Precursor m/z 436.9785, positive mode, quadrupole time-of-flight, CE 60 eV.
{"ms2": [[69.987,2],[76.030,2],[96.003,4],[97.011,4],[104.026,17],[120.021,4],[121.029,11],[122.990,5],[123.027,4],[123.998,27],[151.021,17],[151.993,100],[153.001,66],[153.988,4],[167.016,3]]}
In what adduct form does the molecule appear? [M+H]+
Neutral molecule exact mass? 435.9704
Looking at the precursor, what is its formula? C15H13BrF3N2O3S+
Anyone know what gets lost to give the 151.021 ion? C7H6BrF3N2O2
So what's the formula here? C15H12BrF3N2O3S
Library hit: N-[5-bromo-2-(2,2,2-trifluoroethoxy)pyridin-3-yl]-4-methanesulfinylbenzamide
Compound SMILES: c1cc(S(C)=O)ccc1C(=O)Nc1cc(Br)cnc1OCC(F)(F)F
